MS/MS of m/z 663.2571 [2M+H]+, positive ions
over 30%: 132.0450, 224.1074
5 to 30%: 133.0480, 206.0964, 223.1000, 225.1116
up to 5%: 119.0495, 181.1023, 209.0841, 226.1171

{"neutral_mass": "331.1242", "formula": "C18H21NO3S", "fragments": "224.1074 C15H14NO+; 206.0964 C15H12N+; 132.0450 C8H6NO+; 119.0495 C8H7O+", "smiles": "COCCS(=O)Cc1cccc(NC(=O)c2cccc(C)c2)c1", "instrument": "Bruker timsTOF Pro 2", "collision_energy": "60 eV", "ccs": "249.4"}
